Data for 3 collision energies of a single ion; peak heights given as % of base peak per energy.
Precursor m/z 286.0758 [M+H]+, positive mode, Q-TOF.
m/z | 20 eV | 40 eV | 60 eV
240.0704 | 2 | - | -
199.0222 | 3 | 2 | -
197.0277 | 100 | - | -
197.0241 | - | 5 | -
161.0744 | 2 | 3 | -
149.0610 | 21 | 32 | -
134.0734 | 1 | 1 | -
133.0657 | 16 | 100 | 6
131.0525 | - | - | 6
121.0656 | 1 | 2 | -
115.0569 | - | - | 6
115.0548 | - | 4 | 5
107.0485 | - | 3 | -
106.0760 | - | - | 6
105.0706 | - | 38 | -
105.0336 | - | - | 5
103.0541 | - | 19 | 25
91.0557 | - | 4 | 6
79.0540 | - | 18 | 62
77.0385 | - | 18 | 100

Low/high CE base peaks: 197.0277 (C9H9O3S+) / 77.0385 (C6H5+).
Main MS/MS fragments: 197.0277 C9H9O3S+; 133.0657 C9H9O+; 105.0706 C8H9+; 103.0541 C8H7+; 79.0540 C6H7+; 77.0385 C6H5+. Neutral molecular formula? C12H15NO5S. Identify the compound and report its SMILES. CC1Cc2cc(S(=O)(=O)N(C)CC(=O)O)ccc2O1.
